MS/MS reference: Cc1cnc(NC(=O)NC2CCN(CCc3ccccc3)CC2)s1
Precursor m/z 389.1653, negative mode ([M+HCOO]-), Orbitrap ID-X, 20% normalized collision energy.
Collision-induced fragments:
mz, abundance
44.9977, 6
113.0174, 71
343.1597, 100
